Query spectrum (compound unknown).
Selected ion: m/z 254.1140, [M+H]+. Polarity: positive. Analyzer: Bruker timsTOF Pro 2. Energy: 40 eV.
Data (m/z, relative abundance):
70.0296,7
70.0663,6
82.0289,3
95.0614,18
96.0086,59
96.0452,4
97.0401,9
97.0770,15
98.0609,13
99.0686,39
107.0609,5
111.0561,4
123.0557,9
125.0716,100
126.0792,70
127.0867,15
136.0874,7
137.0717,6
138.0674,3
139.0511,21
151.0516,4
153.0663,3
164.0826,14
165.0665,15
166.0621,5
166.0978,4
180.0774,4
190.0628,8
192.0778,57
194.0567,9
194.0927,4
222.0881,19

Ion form [M+H]+; neutral M computed as 254.1140 - 1.0073 = 253.1067.
There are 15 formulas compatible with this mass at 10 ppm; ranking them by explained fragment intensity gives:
C11H15N3O4 +1.8 ppm, 99%
C9H12FN7O -8.0 ppm, 79%
C9H17F2N3OS +2.7 ppm, 72%
C6H16ClN7O2 +5.2 ppm, 56%
C8H16FN3O5 -2.7 ppm, 44%
C9H12FN7O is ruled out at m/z 139.0511, a fragment that C11H15N3O4 explains as C6H7N2O2+.
The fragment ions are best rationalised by C11H15N3O4 (delta +1.8 ppm, RDBE 6).
Assigned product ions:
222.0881 C10H12N3O3+, loss of methanol (CH4O)
192.0778 C9H10N3O2+, loss of C2H6O2
165.0665 C8H9N2O2+, loss of C3H7NO2
139.0511 C6H7N2O2+, loss of C5H9NO2
126.0792 C6H10N2O+, loss of C5H6NO3
125.0716 C6H9N2O+, loss of C5H7NO3
99.0686 C5H9NO+, loss of C6H7N2O3
96.0086 C4H2NO2+, loss of C7H14N2O2
95.0614 C5H7N2+, loss of C6H9NO4
Verdict: C(COC)N1CCN(C(=O)c2ccon2)CC1=O (formula C11H15N3O4).
